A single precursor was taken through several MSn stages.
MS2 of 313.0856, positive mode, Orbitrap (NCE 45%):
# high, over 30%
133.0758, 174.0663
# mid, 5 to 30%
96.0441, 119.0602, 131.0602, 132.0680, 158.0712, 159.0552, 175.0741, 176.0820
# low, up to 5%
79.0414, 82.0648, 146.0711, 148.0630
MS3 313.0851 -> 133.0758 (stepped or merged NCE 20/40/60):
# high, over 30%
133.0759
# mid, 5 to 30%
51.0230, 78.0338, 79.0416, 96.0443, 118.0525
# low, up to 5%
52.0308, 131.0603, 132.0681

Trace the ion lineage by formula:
C16H14ClN4O+ -(C8H5ClN2O)-> C8H9N2+
- Ion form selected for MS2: [M+H]+
- What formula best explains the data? C16H13ClN4O
- What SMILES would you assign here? Cc1nc2ccccn2c1C(=O)NN=Cc1ccccc1Cl
- Chemical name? N'-(2-chlorobenzylidene)-2-methylimidazo[1,2-a]pyridine-3-carbohydrazide
